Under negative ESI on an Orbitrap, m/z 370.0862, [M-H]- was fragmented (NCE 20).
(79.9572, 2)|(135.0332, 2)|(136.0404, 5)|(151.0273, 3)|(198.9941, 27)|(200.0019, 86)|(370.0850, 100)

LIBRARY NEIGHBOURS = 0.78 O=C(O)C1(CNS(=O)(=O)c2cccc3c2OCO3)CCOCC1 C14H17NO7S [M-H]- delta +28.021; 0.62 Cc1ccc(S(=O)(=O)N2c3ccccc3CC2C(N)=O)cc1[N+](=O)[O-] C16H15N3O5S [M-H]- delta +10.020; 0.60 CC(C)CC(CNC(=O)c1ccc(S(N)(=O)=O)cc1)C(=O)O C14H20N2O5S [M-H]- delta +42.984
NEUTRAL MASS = 371.0940
FORMULA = C18H17N3O4S
PRECURSOR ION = C18H16N3O4S-
RDBE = 12
GROUPS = amide, phenol, aniline nitrogen, sulfonamide, benzene ring, indole
NAME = CD73-IN-1
SMILES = NC(=O)c1cc(S(=O)(=O)Nc2ccc3cc(C4CC4)[nH]c3c2)ccc1O
